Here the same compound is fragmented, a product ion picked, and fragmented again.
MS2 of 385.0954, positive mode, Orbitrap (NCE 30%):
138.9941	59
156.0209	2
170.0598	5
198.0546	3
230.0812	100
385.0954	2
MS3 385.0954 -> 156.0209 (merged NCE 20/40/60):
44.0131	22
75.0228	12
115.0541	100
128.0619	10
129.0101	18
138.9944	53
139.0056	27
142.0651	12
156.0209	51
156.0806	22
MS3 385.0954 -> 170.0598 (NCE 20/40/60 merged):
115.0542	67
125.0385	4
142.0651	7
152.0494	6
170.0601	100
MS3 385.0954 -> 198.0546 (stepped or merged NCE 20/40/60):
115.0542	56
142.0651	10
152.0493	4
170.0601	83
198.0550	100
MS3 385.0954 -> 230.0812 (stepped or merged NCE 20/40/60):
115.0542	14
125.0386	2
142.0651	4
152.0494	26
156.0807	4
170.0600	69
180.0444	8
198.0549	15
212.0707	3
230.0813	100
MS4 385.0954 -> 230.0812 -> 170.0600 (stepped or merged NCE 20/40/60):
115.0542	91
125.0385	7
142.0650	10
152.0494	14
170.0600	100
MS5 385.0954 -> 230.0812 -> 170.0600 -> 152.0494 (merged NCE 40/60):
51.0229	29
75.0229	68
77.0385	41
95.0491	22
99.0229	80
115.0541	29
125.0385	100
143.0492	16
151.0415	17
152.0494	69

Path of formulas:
C20H18ClN2O4+ -(C13H11NO3)-> C7H7ClNO+
C20H18ClN2O4+ -(C9H10ClNO3)-> C11H8NO+
C20H18ClN2O4+ -(C8H10ClNO2)-> C12H8NO2+
C20H18ClN2O4+ -(C7H6ClNO)-> C13H12NO3+ -(C2H4O2)-> C11H8NO+ -(H2O)-> C11H6N+
ADDUCT	[M+H]+
FORMULA	C20H17ClN2O4
SMILES	COC(=O)C(Cc1cc(=O)[nH]c2ccccc12)NC(=O)c1ccc(Cl)cc1
NAME	Rebamipide methyl ester
